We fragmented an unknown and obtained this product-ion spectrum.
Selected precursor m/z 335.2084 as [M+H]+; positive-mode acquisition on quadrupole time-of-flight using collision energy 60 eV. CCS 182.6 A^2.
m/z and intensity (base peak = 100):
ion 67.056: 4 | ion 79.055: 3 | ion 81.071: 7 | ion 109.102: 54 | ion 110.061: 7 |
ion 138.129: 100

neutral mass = 334.2005
precursor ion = C17H27N4O3+
fragments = 138.129 C9H16N+, 110.061 C6H8NO+, 109.102 C8H13+, 81.071 C6H9+, 79.055 C6H7+, 67.056 C5H7+
formula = C17H26N4O3
rdbe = 7
groups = amide, secondary amine, piperidine, pyrimidine
smiles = CCn1cc(CNC(=O)C2NCCC3CCCCC32)c(=O)[nH]c1=O
